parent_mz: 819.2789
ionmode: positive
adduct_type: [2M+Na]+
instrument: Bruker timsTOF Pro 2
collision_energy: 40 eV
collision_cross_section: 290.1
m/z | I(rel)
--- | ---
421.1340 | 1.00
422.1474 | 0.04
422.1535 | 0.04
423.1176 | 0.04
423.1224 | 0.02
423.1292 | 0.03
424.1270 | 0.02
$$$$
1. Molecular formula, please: C17H26N4O3S2
2. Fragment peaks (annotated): 421.1340 C17H26N4NaO3S2+
